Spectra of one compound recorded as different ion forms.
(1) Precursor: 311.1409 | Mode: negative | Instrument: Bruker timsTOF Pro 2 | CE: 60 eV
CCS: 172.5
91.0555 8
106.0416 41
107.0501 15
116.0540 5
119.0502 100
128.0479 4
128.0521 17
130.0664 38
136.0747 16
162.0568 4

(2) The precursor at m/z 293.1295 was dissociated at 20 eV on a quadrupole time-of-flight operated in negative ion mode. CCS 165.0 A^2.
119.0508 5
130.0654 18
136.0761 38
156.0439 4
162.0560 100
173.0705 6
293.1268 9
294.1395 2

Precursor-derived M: 312.1482 from 311.1409 as [M-H]-; 312.1473 from 293.1295 as [M-H-H2O]-.
1. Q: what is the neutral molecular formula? C18H20N2O3
2. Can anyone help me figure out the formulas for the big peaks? from the [M-H-H2O]- precursor, 173.0705 C10H9N2O-; 162.0560 C9H8NO2-; 136.0761 C8H10NO-; 130.0654 C9H8N-; 119.0508 C8H7O-
3. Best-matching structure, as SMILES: O=C(NCCc1cccc(O)c1)NC1c2ccccc2CC1O
